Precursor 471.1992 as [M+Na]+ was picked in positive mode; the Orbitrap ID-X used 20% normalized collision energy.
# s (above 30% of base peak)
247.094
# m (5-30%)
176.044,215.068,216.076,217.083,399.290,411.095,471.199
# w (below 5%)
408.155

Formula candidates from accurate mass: C24H32O8 (+0.6 ppm), C23H36ClF2O2P (-2.2 ppm), C19H33ClF4N2O3 (-3.6 ppm); 83 CHNOPSFCl formulas within 5 ppm. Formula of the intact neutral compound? C24H32O8. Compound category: Organic oxygen compounds / Organooxygen compounds. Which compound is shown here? Asatone. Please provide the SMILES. C=CCC1=CC2(OC)C(=O)C(OC)(OC)C1C1C(OC)(OC)C(=O)C(OC)=CC12CC=C. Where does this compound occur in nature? Asarum hexalobum, Asarum tamaense, Asarum subglobosum and 8 more.
